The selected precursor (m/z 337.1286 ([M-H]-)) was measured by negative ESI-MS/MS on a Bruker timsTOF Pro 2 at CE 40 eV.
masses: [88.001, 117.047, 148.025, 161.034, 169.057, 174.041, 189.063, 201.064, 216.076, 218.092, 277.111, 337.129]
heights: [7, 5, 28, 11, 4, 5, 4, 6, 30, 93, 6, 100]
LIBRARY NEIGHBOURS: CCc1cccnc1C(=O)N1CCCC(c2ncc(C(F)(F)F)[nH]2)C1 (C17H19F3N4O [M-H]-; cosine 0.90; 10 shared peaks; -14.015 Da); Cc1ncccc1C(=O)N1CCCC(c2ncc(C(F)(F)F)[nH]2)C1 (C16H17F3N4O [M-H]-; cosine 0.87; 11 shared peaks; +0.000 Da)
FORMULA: C16H17F3N4O
FRAGMENTS: 277.111 C16H13N4O-, 218.092 C9H11F3N3-, 216.076 C9H9F3N3-, 161.034 C6H4F3N2-, 148.025 C5H3F3N2-
SMILES: Cc1cccnc1C(=O)N1CCCC(c2ncc(C(F)(F)F)[nH]2)C1
